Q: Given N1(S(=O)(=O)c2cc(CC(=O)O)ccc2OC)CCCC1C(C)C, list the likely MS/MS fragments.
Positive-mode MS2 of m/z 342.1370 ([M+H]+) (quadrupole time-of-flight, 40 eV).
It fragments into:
MAJOR: 79.054 [C6H7+], 91.055 [C7H7+], 107.050 [C7H7O+], 109.065 [C7H9O+], 119.050 [C8H7O+], 135.045 [C8H7O2+], 181.050, 229.017 [C9H9O5S+]
CCS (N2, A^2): 173.4
